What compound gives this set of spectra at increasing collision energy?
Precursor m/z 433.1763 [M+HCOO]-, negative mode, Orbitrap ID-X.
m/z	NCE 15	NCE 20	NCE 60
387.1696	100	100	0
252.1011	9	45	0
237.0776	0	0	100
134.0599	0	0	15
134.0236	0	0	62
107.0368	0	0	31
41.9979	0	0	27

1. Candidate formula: C24H24N2O3
2. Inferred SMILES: c1cccc(CC(NC(=O)c2ccc(C)cc2)C(=O)Nc2ccc(OC)cc2)c1
